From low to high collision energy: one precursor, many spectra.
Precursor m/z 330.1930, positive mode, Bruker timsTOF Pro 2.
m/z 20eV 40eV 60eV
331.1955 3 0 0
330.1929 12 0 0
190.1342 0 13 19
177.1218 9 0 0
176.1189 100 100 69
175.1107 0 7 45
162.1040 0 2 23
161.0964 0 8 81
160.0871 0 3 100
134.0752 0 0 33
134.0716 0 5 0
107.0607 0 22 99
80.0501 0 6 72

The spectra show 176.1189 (C10H14N3+) as the strongest signal at low energy, with 160.0871 (C9H10N3+) taking its place at high energy.
What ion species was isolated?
[M+H]+
What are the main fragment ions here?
190.1342 C11H16N3+; 176.1189 C10H14N3+; 162.1040 C9H12N3+; 160.0871 C9H10N3+; 107.0607 C6H7N2+
Identify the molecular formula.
C17H23N5O2
Annotation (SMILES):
c12cnc(C(C)C)nc1CN(Cc1cc(=O)n(C)c(=O)n1C)CC2
